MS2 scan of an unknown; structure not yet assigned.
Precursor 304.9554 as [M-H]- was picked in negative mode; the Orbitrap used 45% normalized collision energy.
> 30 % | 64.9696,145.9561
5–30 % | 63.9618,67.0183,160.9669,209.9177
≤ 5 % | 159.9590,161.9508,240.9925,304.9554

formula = C10H8Cl2N2O3S
name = 5,6-dichloro-N-(furan-2-ylmethyl)pyridine-3-sulfonamide
smiles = O=S(=O)(NCc1ccco1)c1cnc(Cl)c(Cl)c1
